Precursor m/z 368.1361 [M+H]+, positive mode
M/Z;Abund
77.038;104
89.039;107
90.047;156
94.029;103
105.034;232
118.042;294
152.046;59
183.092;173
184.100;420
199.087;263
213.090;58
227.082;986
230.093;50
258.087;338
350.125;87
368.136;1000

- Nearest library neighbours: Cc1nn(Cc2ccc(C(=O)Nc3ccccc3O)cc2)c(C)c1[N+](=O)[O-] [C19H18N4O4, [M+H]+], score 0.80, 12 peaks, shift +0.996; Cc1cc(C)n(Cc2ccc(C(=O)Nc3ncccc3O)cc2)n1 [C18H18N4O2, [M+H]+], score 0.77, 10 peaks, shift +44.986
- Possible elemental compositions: C18H23ClFN3S (+0.8 ppm), C15H18FN5O5 (-1.0 ppm), C18H17N5O4 (+2.1 ppm), C9H20F3N5O7 (-7.2 ppm), C16H16F3N5O2 (+8.8 ppm); 89 CHNOPSFCl formulas within 10 ppm
- Formula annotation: C18H17N5O4
- Fingerprint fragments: 105.034 = benzoyl; 77.038 = phenyl
- Which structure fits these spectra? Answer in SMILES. Cc1nn(Cc2ccc(C(=O)Nc3ncccc3O)cc2)c(C)c1[N+](=O)[O-]
- Instrument: Bruker timsTOF Pro 2
- CE: 20/40/60 eV combined
- Collision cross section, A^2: 199.2
